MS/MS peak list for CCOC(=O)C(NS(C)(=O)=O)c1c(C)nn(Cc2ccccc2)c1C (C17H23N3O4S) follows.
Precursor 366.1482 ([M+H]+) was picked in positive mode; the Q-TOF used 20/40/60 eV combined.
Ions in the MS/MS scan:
91.055 = 0.96 C7H7+; 181.098 = 0.05 C9H13N2O2+; 187.124 = 0.16 C12H15N2+; 271.145 = 0.04 C16H19N2O2+; 366.149 = 1.00 C17H24N3O4S+
CCS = 184.3
